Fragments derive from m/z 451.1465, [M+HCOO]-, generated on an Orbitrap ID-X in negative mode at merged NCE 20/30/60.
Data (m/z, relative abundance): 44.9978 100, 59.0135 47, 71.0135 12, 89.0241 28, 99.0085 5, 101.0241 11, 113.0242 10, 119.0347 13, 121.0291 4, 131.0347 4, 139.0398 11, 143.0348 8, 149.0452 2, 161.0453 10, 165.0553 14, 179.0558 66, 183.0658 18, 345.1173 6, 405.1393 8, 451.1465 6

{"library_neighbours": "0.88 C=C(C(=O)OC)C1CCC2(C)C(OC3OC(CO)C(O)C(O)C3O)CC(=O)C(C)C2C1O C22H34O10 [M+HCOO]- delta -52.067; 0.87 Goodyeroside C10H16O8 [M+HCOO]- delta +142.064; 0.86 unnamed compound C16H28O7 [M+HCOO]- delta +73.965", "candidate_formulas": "C17H26O11 (+1.9 ppm), C30H18N2 (+3.2 ppm), C13H24FN8O2PS (+4.5 ppm); 82 CHNOPSFCl formulas within 5 ppm", "formula": "C17H26O11", "class": "Lipids and lipid-like molecules > Prenol lipids > Terpene glycosides", "smiles": "CC(=O)OC1(C)CC(O)C2(O)C=COC(OC3OC(CO)C(O)C(O)C3O)C12", "name": "8-O-Acetylharpagide", "main_family": "Lamiaceae"}
